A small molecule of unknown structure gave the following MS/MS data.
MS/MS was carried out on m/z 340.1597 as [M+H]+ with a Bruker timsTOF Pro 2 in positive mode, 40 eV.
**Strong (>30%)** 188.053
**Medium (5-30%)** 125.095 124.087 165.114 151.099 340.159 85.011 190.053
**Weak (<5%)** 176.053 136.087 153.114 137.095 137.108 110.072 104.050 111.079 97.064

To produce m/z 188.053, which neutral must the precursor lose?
C7H12N4
Composition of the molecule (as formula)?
C18H21N5S
From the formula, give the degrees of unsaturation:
11
Structure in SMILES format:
CCc1nnc2n1CCN(Cc1sc(-c3ccccc3)nc1C)C2
